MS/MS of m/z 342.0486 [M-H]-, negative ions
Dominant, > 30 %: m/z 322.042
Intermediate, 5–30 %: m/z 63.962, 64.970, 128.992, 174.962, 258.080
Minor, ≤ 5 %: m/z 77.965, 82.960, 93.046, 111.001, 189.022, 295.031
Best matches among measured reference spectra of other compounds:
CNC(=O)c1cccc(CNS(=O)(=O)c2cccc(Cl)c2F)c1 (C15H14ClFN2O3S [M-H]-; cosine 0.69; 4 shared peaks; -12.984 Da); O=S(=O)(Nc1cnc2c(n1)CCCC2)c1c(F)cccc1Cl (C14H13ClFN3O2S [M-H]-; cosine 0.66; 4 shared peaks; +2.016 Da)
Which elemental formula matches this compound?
C14H15ClFN3O2S
Propose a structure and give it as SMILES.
O=S(=O)(c1cc(Cl)ccc1F)N1CCCC(c2ncc[nH]2)C1
What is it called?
1-(5-chloro-2-fluorobenzenesulfonyl)-3-(1H-imidazol-2-yl)piperidine
MS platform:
Orbitrap ID-X, MSn scans merged into one pseudo-MS2
CE:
merged NCE 15/20/40/60
